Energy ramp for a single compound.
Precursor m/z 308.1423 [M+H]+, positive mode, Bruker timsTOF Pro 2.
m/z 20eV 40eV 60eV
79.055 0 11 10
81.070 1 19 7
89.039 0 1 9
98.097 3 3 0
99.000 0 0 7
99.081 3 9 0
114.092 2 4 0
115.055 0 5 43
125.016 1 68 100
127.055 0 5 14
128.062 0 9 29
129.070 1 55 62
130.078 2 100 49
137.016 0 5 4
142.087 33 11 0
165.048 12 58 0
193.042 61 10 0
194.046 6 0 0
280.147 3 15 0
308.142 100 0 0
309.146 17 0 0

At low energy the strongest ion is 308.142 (C17H23ClNO2+), but at high energy 125.016 (C7H6Cl+) outgrows it.
fragments	280.147 C16H23ClNO+, 193.042 C11H10ClO+, 165.048 C10H10Cl+, 142.087 C7H12NO2+, 130.078 C10H10+, 129.070 C10H9+, 128.062 C10H8+, 127.055 C10H7+
formula	C17H22ClNO2
smiles	O=C(N1CCC(CO)CC1)C1(Cc2cccc(Cl)c2)CC1
name	(1-{1-[(3-chlorophenyl)methyl]cyclopropanecarbonyl}piperidin-4-yl)methanol
